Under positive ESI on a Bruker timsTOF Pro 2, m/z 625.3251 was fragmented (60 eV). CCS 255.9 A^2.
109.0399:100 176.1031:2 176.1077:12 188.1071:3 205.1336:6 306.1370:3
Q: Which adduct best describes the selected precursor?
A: [2M+H]+
Q: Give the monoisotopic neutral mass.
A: 312.1586
Q: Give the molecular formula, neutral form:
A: C17H20N4O2
Q: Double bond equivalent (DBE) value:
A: 10
Q: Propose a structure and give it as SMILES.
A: Cc1[nH]ncc1C(=O)NCC1CC(=O)N(C)C1c1ccccc1
